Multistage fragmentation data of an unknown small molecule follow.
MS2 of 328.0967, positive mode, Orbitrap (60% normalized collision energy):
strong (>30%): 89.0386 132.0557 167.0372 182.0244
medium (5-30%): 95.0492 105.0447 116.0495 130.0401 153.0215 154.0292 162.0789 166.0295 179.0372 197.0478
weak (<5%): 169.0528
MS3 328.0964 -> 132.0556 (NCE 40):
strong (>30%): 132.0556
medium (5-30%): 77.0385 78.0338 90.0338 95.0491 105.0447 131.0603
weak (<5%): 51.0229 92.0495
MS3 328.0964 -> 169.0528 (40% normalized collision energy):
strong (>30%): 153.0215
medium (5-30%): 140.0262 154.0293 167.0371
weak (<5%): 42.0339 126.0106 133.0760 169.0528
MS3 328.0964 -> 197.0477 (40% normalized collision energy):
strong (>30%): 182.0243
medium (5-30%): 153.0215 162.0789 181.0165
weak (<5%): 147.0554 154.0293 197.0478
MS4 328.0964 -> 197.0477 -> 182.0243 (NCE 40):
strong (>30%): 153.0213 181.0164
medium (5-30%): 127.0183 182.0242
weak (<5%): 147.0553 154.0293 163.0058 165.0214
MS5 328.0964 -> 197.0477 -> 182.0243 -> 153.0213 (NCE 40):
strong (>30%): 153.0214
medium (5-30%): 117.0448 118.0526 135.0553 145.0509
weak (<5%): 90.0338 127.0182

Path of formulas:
C16H15ClN5O+ -(C9H9ClN2O)-> C7H6N3+
C16H15ClN5O+ -(C8H5N3O)-> C8H10ClN2+
C16H15ClN5O+ -(C7H5N3)-> C9H10ClN2O+ -(CH3)-> C8H7ClN2O+ -(CHO)-> C7H6ClN2+
adduct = [M+H]+
formula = C16H14ClN5O
smiles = CN(C)c1c(Cl)cccc1NC(=O)c1nnc2ccccc2n1
